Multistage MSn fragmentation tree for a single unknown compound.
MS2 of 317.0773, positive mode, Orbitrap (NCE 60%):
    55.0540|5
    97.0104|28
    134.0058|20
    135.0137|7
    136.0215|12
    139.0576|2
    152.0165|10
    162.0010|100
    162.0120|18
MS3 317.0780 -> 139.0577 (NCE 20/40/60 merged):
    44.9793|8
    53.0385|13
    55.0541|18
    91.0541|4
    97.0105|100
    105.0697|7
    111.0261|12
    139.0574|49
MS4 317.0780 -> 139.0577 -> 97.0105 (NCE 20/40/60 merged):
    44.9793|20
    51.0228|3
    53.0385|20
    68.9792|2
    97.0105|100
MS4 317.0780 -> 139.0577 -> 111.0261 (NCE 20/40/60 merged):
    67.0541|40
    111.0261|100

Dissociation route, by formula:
C16H17N2OS2+ -(C8H6N2OS)-> C8H11S+ -(C3H6)-> C5H5S+
C16H17N2OS2+ -(C8H6N2OS)-> C8H11S+ -(C2H4)-> C6H7S+
- By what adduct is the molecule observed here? [M+H]+
- Suggest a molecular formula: C16H16N2OS2
- Resolved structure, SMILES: CC(C)(CNC(=O)c1ccc2ncsc2c1)c1ccsc1
